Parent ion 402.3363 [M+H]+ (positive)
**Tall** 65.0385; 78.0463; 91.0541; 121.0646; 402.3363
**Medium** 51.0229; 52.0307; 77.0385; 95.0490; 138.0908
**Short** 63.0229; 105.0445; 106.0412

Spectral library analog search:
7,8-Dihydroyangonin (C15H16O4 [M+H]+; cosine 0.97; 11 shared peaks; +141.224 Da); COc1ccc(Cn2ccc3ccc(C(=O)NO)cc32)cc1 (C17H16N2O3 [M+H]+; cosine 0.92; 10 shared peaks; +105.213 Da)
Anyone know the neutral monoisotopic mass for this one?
401.3294
What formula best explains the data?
C26H43NO2
Proposed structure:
CCCCCCCCC=CCCCCCCCC(=O)NCc1cccc(OC)c1
Name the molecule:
(9Z)-N-[(3-Methoxyphenyl)methyl]-9-octadecenamide
Which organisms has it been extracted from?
Lepidium meyenii
MS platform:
Orbitrap ID-X, MSn scans merged into one pseudo-MS2
CE:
merged NCE 20/30/40/60
